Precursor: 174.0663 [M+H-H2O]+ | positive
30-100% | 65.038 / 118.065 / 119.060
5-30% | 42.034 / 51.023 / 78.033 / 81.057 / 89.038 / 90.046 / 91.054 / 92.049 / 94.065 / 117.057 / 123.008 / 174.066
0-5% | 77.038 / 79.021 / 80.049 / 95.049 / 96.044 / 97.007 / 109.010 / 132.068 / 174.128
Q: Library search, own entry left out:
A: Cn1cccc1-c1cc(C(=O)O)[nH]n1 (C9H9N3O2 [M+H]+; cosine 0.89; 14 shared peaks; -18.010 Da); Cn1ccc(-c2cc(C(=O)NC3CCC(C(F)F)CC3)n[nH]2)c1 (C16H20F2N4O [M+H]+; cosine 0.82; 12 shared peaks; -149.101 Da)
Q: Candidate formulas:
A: C9H9N3O2 (+0.6 ppm)
Q: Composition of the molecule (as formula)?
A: C9H9N3O2
Q: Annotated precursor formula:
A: C9H8N3O+
Q: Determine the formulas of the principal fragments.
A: 78.033 C5H4N+, 65.038 C5H5+, 51.023 C4H3+
Q: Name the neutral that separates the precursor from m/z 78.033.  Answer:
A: C4H4N2O
Q: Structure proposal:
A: Cn1ccc(-c2cc(C(=O)O)[nH]n2)c1
Q: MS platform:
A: Orbitrap ID-X
Q: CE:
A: NCE 20/30/60 merged
